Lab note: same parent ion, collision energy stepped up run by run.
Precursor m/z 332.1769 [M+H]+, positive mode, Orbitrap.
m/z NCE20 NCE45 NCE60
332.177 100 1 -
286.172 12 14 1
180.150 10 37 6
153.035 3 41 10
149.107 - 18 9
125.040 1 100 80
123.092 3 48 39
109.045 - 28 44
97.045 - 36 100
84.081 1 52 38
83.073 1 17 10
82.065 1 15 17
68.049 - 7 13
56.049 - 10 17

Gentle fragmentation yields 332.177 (C18H23FN3O2+) as the main ion, while stronger fragmentation makes 97.045 (C6H6F+) the main ion.
FRAGMENTS: 286.172 C17H21FN3+; 180.150 C10H18N3+; 153.035 C8H6FO2+; 149.107 C9H13N2+; 125.040 C7H6FO+; 123.092 C7H11N2+; 109.045 C7H6F+; 97.045 C6H6F+
FORMULA: C18H22FN3O2
SMILES: CCn1cc(C2CCN(C(C(=O)O)c3ccccc3F)CC2)cn1
